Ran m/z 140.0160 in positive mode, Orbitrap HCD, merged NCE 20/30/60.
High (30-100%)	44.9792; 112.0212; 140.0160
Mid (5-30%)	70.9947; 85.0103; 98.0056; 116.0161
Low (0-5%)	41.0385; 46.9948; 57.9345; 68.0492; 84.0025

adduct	[M+H-H2O]+
formula	C6H7NO2S
smiles	O=C(O)CCc1cscn1
